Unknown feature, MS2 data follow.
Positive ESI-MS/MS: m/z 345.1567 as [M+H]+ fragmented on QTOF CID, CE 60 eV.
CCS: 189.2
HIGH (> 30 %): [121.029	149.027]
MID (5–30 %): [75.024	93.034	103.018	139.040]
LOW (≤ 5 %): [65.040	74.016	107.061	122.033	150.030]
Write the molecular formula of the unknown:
C17H20N4O4
Structure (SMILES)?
CCn1c(C2CCN(C(=O)c3ccc(C(=O)O)cc3)CC2)n[nH]c1=O
